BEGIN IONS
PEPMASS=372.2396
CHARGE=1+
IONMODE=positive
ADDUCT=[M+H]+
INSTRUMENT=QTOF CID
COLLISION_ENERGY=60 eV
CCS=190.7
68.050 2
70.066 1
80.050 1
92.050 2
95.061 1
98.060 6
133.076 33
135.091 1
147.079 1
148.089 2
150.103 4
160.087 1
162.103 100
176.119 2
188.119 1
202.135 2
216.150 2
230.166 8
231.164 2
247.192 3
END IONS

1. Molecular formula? C20H29N5O2
2. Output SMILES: Cc1cc(N2CCC(C)(NC(=O)CN3CCCC3=O)CC2)nc(C2CC2)n1
3. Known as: N-[1-(2-cyclopropyl-6-methylpyrimidin-4-yl)-4-methylpiperidin-4-yl]-2-(2-oxopyrrolidin-1-yl)acetamide
